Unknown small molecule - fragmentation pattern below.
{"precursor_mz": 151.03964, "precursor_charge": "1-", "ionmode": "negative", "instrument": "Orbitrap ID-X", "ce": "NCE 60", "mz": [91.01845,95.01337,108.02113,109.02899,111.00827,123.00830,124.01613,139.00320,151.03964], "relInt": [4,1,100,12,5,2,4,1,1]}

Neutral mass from [M-H]-: 151.03964 + 1.0073 = 152.0469 Da.
Searched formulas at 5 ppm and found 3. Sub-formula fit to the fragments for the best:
C6H10F2S -1.4 ppm, 9%
C8H8O3 -2.8 ppm, 99%
C3H9ClN4O +2.8 ppm, 0%
C8H8O3 accounts for m/z 108.02113 as C6H4O2-, something the runner-up C6H10F2S cannot do.
Preferred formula C8H8O3 -- -2.8 ppm, RDBE 5, strongest fragment support.
Fragment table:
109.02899 C6H5O2-, loss of C2H2O
108.02113 C6H4O2-, loss of C2H3O
91.01845 C6H3O-, loss of C2H4O2
Parts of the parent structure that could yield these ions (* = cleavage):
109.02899 *c1ccc(O)c(O)c1
108.02113 *c1ccc(O)c(O)c1
Name: 3',4'-Dihydroxyacetophenone; Formula: C8H8O3; SMILES: O=C(C)c1ccc(O)c(O)c1
Closely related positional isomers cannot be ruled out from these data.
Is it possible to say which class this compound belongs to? Organic oxygen compounds > Organooxygen compounds > Carbonyl compounds
Known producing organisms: Picea obovata, Picea glauca
